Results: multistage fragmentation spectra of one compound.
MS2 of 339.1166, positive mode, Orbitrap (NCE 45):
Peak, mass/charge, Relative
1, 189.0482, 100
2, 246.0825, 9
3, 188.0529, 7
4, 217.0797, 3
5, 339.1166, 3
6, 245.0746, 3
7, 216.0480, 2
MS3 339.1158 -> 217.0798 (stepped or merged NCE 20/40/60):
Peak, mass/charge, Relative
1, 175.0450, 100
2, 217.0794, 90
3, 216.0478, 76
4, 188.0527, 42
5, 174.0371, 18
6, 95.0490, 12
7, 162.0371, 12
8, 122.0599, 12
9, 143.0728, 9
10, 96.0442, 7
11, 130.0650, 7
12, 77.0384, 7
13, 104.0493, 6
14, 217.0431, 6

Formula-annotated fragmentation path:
C19H19N2O2S+ -(C7H6O2)-> C12H13N2S+
Adduct: [M+H]+
Formula: C19H18N2O2S
Smiles: CC(Oc1ccccc1)C(=O)NCc1ccnc(-c2ccsc2)c1
